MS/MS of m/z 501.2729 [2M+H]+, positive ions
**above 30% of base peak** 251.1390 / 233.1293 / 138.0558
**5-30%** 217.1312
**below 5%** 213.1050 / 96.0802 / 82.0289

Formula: C13H18N2O3. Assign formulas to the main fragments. 251.1390 C13H19N2O3+, 233.1293 C13H17N2O2+, 138.0558 C7H8NO2+. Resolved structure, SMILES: CCc1onc(C)c1C(=O)N1CC(O)C2(CC2)C1. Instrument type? Bruker timsTOF Pro 2. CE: 40 eV. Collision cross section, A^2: 221.3.
